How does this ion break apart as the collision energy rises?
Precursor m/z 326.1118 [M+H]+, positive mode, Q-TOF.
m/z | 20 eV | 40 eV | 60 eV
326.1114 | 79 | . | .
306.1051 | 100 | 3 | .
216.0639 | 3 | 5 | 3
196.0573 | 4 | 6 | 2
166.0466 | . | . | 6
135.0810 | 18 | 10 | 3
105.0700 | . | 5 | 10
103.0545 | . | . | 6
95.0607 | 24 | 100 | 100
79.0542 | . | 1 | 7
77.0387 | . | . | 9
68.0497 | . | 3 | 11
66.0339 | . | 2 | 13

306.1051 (C15H14F2N3O2+) is most intense at low collision energy but is overtaken by 95.0607 (C5H7N2+) at high collision energy.
FORMULA: C15H14F3N3O2
SMILES: Cc1ccn(CC(=O)N2CCOc3ccc(C(F)(F)F)cc32)n1
